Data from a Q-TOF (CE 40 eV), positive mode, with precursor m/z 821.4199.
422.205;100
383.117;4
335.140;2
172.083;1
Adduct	[2M+Na]+
Formula	C22H29N3O4
